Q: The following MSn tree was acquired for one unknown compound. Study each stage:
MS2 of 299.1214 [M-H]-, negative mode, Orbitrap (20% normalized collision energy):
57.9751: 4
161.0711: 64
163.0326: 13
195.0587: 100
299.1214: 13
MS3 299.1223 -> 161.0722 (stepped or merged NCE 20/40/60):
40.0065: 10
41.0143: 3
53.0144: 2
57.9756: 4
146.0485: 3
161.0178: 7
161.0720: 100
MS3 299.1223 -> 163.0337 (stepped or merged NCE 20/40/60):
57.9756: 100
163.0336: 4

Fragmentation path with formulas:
C17H19N2OS- -(C9H12O)-> C8H7N2S-
formula	C17H20N2OS
smiles	COc1ccccc1CNC(=S)NCCc1ccccc1
